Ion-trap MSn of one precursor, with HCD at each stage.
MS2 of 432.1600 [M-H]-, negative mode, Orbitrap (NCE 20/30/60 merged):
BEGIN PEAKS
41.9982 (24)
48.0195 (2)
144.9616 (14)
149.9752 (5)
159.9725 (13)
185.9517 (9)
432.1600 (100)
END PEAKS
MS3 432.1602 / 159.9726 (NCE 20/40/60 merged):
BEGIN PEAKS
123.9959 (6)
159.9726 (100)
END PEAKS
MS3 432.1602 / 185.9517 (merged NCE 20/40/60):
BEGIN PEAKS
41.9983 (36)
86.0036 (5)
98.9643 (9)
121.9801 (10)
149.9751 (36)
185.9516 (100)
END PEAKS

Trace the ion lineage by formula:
C23H28Cl2N3O-, minus C17H24N2O gives C6H4Cl2N-
C23H28Cl2N3O-, minus C16H26N2 gives C7H2Cl2NO-
1. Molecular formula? C23H29Cl2N3O
2. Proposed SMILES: CCCCN1CCC(N(Cc2ccccc2)C(=O)Nc2ccc(Cl)c(Cl)c2)CC1
3. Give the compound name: NAcM-OPT
